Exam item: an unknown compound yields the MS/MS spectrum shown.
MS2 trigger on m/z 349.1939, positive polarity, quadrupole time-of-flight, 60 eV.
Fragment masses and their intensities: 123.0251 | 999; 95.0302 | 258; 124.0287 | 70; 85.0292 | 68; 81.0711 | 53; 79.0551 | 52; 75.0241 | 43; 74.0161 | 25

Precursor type [M+H]+; M(neutral) = 349.1939 - 1.0073 = 348.1866 Da.
Taking C19H25FN2O3 from the 42 candidates at 10 ppm (+4.9 ppm error, RDBE 8).
Interpretation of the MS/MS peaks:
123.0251 C7H4FO+, loss of C12H22N2O2
95.0302 C6H4F+, loss of C13H22N2O3
85.0292 C4H5O2+, loss of C15H21FN2O
81.0711 C6H9+, loss of C13H17FN2O3
Rough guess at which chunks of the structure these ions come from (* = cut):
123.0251 *C(=O)c1ccccc1F
95.0302 *c1ccccc1F
Answer: C19H25FN2O3, O=C(CCC1CCCO1)NC1CCN(C(=O)c2ccccc2F)CC1
